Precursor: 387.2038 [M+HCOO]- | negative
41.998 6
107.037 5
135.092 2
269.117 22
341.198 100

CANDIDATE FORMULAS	C19H26N4O2 (+0.1 ppm), C15H31FO7 (+0.6 ppm), C12H26N10S (-1.9 ppm); 18 CHNOPSFCl formulas within 5 ppm
FORMULA	C19H26N4O2
FRAGMENTS	341.198 C19H25N4O2-, 41.998 CNO-
GROUPS	amide; tertiary amine; benzene ring; pyrazole
SMILES	CN(C)CCOc1ccc(NC(=O)c2n[nH]c3c2CCCCC3)cc1
INSTRUMENT	Orbitrap ID-X, MSn scans merged into one pseudo-MS2
COLLISION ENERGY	stepped or merged NCE 15/20/40/60
